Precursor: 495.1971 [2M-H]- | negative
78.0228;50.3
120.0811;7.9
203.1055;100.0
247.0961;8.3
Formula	C10H12N6O2
Precursor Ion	C20H23N12O4-
Fragments	247.0961 C10H11N6O2-, 203.1055 C9H11N6-
Smiles	O=C(O)C1CCCN(c2ccc3nnnn3n2)C1
Instrument	Bruker timsTOF Pro 2
Collision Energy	60 eV
Ccs	215.8
